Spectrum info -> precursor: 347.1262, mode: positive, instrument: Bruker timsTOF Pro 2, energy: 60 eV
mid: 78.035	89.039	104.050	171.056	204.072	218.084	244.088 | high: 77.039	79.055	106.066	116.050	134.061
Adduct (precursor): [M+H]+
Formulas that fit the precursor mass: C18H14N6O2 (+3.2 ppm), C14H19F5O4 (-4.1 ppm), C15H18ClF3N4 (+5.0 ppm), C10H21F2N4O5P (-8.2 ppm); 86 CHNOPSFCl formulas within 10 ppm
Best-fit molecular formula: C18H14N6O2
Proposed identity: 3-({4-oxo-7-phenyl-3H,4H,7H-pyrazolo[3,4-d][1,2,3]triazin-3-yl}methyl)benzamide
Which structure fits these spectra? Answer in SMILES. c1ccccc1-n1ncc2c(=O)n(Cc3cccc(C(N)=O)c3)nnc21
